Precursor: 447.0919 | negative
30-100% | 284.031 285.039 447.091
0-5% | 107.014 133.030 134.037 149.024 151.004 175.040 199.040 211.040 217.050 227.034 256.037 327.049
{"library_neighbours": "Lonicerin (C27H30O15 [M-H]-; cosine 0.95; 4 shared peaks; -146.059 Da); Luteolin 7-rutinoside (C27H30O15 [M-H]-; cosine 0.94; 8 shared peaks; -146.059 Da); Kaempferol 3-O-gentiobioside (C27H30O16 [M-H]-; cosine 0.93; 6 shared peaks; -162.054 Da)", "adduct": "[M-H]-", "formula": "C21H20O11", "fragments": "285.039 C15H9O6-; 284.031 C15H8O6-; 256.037 C14H8O5-; 151.004 C7H3O4-; 133.030 C8H5O2-", "diagnostic_ions": "151.004 = flavonoid A-ring RDA ion (1,3A-)", "class": "Flavonoids / Flavonoid glycosides", "np_class": "Shikimates and Phenylpropanoids / Flavonoids / Flavones", "name": "Cynaroside", "smiles": "O=c1cc(-c2ccc(O)c(O)c2)oc2cc(OC3OC(CO)C(O)C(O)C3O)cc(O)c12", "instrument": "Orbitrap ID-X", "collision_energy": "merged NCE 20/45/60"}
